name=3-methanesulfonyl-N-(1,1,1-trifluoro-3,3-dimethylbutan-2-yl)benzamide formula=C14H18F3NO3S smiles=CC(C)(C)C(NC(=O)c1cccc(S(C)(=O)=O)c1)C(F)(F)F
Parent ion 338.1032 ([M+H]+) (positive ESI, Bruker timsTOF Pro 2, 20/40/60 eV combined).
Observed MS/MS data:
77.0380 4
78.9841 2
79.0536 4
99.0606 2
105.0334 3
109.0108 2
119.0667 5
155.0159 7
157.0318 3
183.0114 53
185.0076 3
200.0382 7
262.0348 15
318.0974 26
338.1040 100
Ion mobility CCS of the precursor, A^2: 176.6
